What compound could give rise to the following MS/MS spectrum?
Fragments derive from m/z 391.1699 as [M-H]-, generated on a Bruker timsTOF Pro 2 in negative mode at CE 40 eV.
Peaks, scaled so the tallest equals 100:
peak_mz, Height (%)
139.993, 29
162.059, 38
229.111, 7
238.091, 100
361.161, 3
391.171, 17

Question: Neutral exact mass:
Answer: 392.1770
Question: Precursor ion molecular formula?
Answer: C20H27N2O4S-
Question: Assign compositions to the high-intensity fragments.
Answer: 361.161 C19H25N2O3S-, 238.091 C12H16NO2S-, 229.111 C14H15NO2-, 162.059 C6H12NO2S-, 139.993 C6H4O2S-
Question: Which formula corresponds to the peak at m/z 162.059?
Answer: C6H12NO2S-
Question: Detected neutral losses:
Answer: CH2O (formaldehyde) to 361.161
Question: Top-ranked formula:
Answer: C20H28N2O4S
Question: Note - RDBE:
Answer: 8
Question: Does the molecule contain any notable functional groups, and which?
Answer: amide, sulfonamide, benzene ring
Question: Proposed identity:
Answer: 4-(azepane-1-sulfonyl)-N-(2-cyclopropyloxolan-3-yl)benzamide
Question: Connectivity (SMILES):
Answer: C1CCCN(S(=O)(=O)c2ccc(C(=O)NC3CCOC3C3CC3)cc2)CC1
